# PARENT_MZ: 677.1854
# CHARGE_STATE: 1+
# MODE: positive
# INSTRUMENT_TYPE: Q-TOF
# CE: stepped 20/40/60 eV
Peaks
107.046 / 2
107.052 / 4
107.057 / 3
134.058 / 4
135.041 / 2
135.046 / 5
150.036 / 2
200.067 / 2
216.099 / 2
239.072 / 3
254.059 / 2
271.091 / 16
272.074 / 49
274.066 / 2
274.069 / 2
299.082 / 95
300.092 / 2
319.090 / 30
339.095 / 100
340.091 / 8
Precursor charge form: [2M+H]+
Anyone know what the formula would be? C16H13F3N2O3
functional_groups: amide, benzene ring, aryl fluoride
Connectivity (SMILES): O(c1cccc(CC(=O)Nc2ccc(F)c(C(N)=O)c2)c1)C(F)F
